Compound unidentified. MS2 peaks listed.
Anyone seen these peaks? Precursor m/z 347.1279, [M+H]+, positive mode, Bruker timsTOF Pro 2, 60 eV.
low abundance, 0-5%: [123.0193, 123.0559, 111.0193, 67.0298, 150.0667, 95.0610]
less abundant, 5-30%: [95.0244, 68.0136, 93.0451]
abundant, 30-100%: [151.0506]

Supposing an [M+H]+ ion, M works out to 347.1279 - 1.0073 = 346.1206 Da.
Of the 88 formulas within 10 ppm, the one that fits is C17H19ClN4O2 (+2.8 ppm, RDBE 10).
Given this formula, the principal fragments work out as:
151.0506 C7H7N2O2+, loss of C10H13ClN2
123.0193 C5H3N2O2+, loss of C12H17ClN2
95.0244 C4H3N2O+, loss of C13H17ClN2O
93.0451 C5H5N2+, loss of C12H15ClN2O2
68.0136 C3H2NO+, loss of C14H18ClN3O
These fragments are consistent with 1-(4-chlorophenyl)-4-{5H,6H,7H-pyrazolo[3,2-b][1,3]oxazine-2-carbonyl}piperazine, C17H19ClN4O2 (O=C(c1cc2n(n1)CCCO2)N1CCN(c2ccc(Cl)cc2)CC1).
